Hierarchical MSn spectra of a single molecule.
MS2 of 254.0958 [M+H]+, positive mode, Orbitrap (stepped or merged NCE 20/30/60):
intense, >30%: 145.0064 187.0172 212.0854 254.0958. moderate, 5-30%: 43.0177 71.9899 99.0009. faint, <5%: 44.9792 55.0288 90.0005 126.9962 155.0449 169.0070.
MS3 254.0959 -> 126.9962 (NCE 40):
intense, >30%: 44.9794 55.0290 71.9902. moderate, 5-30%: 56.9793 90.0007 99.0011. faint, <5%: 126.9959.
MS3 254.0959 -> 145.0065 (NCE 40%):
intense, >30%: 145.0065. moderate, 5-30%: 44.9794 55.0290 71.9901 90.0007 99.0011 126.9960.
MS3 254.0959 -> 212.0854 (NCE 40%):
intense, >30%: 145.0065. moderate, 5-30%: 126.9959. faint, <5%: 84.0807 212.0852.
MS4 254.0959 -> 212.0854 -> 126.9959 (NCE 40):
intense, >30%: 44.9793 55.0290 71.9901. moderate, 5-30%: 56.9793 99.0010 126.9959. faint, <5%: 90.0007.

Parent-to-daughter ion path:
C11H16N3O2S+ -(C7H13NO)-> C4H3N2OS+
C11H16N3O2S+ -(C2H2O)-> C9H14N3OS+ -(C5H11N)-> C4H3N2OS+
Formula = C11H15N3O2S
Smiles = CC(=O)Nc1nc(C(=O)N2CCCCC2)cs1
